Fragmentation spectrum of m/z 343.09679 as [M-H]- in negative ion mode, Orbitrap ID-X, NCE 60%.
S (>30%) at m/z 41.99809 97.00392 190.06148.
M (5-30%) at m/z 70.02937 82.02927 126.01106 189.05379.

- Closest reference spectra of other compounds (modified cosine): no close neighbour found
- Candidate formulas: C17H17ClN4O2 (+0.2 ppm), C22H16O4 (-2.3 ppm), C11H18F2N2O8 (+2.7 ppm); 46 CHNOPSFCl formulas within 5 ppm
- Empirical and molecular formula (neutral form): C17H17ClN4O2
- Assigned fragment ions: 190.06148 C9H8N3O2-, 126.01106 C6H5ClN-, 97.00392 C3HN2O2-, 82.02927 C4H4NO-, 41.99809 CNO-
- Annotated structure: O=C(CN1CCN(c2cccc(Cl)c2)C1=O)NCc1cccnc1
